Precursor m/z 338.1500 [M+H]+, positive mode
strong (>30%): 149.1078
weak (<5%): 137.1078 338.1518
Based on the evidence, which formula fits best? C19H19N3O3
Structure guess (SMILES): Cn1nc(CNC(=O)c2cc(=O)c3ccccc3o2)c2c1CCCC2
Which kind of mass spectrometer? Orbitrap ID-X
Collision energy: NCE 30
